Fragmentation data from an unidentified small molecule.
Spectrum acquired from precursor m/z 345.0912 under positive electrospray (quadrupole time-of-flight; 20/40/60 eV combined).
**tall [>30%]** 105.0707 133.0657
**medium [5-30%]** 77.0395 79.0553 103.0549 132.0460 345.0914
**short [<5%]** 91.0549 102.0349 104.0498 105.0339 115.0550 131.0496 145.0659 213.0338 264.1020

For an [M+H]+ ion, the uncharged species has mass 345.0912 - 1.0073 = 344.0839 Da.
103 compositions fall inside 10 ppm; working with C17H16N2O4S (+2.5 ppm; RDBE 11).
Working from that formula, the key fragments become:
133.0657 C9H9O+, loss of C8H8N2O3S
132.0460 C8H6NO+, loss of C9H11NO3S
105.0707 C8H9+, loss of C9H8N2O4S
103.0549 C8H7+, loss of C9H10N2O4S
77.0395 C6H5+, loss of C11H12N2O4S; phenyl
Here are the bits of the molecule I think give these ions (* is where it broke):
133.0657 *C1COc2ccccc2C1
132.0460 *Cc1noc2ccccc12
77.0395 *c1ccccc1*
Formula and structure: C17H16N2O4S; O=S(=O)(Cc1noc2ccccc12)NC1COc2ccccc2C1
